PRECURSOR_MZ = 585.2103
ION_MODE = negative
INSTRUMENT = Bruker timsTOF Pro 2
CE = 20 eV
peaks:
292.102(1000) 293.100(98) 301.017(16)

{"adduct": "[2M-H]-", "formula": "C15H19NO3S", "precursor_ion": "C30H37N2O6S2-"}
